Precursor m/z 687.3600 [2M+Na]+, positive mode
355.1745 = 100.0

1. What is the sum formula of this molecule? C17H24N4O3
2. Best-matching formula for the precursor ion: C34H48N8NaO6+
3. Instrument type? Bruker timsTOF Pro 2
4. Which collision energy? 60 eV
5. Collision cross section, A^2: 255.1
